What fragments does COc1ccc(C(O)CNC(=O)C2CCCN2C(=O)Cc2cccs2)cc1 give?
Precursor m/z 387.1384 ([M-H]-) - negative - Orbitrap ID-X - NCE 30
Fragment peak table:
0-5%: 127.087 / 139.051 / 261.124 | 5-30%: 122.990 / 155.082 | 30-100%: 263.139
